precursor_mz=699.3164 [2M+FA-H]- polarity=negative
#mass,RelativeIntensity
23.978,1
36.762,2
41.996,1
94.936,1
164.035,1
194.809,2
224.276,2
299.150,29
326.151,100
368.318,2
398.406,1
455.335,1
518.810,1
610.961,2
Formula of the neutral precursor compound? C18H21N3O3. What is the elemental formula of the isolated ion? C37H43N6O8-. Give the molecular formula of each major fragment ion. 326.151 C18H20N3O3-. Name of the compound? 4-(4-hydroxyphenyl)-N-(6-methoxypyridin-3-yl)piperidine-1-carboxamide. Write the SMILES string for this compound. COc1ccc(NC(=O)N2CCC(c3ccc(O)cc3)CC2)cn1. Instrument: Bruker timsTOF Pro 2. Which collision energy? stepped 20/40/60 eV. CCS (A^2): 233.3.
